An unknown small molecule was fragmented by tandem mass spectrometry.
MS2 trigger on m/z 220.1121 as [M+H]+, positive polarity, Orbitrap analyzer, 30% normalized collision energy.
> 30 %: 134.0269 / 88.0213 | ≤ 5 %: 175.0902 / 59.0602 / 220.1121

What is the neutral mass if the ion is [M+H]+? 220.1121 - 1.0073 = 219.1048 Da.
Considering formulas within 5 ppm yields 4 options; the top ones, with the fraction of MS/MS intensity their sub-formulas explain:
C16H13N +0.1 ppm, 0%
C8H14F5N +0.8 ppm, 0%
C6H11F2N7 +1.9 ppm, 62%
C8H17N3O2S +3.1 ppm, 100%
The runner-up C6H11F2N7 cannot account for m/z 88.0213, which C8H17N3O2S explains as C3H6NS+.
Since C8H17N3O2S explains more fragment intensity than any rival, it was chosen (+3.1 ppm, RDBE 2).
Sub-formulas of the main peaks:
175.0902 C7H15N2OS+, loss of CH3NO
134.0269 C4H8NO2S+, loss of C4H10N2
88.0213 C3H6NS+, loss of C5H12N2O2
59.0602 C2H7N2+, loss of C6H11NO2S
What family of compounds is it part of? Carboxylic acids and derivatives
The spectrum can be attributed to (2S)-2-amino-4-[2-(ethanimidoylamino)ethylsulfanyl]butanoic acid, C8H17N3O2S, CC(N)=NCCSCCC(N)C(=O)O.
